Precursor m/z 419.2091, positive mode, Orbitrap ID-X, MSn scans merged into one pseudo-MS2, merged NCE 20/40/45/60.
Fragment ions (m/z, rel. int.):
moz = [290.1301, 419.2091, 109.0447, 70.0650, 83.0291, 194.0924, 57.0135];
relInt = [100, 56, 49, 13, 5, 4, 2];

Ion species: [M+H]+. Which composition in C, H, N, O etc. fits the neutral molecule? C21H27FN4O4. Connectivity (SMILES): O=C(CN1CCC2(CC1)NC(=O)N(Cc1ccc(F)cc1)C2=O)NCC1CCCO1.
